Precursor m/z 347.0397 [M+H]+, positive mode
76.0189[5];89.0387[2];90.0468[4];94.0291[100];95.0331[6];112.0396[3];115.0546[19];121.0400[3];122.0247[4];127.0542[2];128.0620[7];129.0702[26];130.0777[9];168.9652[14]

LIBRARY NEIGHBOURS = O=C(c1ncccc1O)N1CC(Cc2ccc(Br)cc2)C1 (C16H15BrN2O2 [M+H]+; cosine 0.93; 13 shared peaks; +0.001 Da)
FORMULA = C16H15BrN2O2
SMILES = O=C(c1cc(O)ccn1)N1CC(Cc2ccccc2Br)C1
NAME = 2-{3-[(2-bromophenyl)methyl]azetidine-1-carbonyl}pyridin-4-ol
INSTRUMENT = Bruker timsTOF Pro 2
COLLISION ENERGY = 60 eV
CCS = 173.7
